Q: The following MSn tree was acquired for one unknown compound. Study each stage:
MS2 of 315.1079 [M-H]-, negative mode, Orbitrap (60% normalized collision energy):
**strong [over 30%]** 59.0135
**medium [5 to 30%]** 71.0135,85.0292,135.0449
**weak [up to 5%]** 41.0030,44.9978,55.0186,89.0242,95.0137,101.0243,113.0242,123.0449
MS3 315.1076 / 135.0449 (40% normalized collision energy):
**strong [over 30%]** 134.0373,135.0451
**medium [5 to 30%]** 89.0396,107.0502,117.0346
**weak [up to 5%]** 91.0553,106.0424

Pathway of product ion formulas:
C14H19O8-, minus C6H12O6 gives C8H7O2-
Q: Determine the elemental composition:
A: C14H20O8
Q: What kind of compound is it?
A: Organic oxygen compounds > Organooxygen compounds > Carbohydrates and carbohydrate conjugates
Q: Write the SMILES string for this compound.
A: OCC1OC(OCCc2ccc(O)c(O)c2)C(O)C(O)C1O
Q: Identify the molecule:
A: dopaol beta-D-glucoside
Q: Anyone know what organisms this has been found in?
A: Sargentodoxa cuneata, Marchantia polymorpha, Aconitum napellus, among others
